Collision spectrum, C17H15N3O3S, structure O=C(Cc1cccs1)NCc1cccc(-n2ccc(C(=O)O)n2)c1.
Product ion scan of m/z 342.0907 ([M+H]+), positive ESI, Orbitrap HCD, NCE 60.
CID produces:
strong (>30%): 155.0603 [C10H7N2+] 202.0738 [C11H10N2O2+]
medium (5-30%): 97.0106 [C5H5S+] 129.0573 [C9H7N+] 130.0652 [C9H8N+] 201.0660 [C11H9N2O2+] 216.0771 [C11H10N3O2+] 244.0718 [C12H10N3O3+]
